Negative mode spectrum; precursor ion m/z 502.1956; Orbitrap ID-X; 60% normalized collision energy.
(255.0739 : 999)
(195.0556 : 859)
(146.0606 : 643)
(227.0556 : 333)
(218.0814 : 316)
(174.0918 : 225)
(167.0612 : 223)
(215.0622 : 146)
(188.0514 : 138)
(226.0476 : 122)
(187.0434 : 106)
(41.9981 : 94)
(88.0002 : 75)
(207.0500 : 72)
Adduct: [M-H]-
Formula: C26H28F3N3O4
Fragments: 218.0814 C12H12NO3-; 215.0622 C12H8FN2O-; 174.0918 C11H12NO-; 167.0612 C11H7N2-; 146.0606 C9H8NO-; 41.9981 CNO-
Name: glucagon receptor antagonists-4
Smiles: CCCC(Oc1cc(C)c(-n2cc(C(F)(F)F)cn2)c(C)c1)c1ccc(C(=O)NCCC(=O)O)cc1
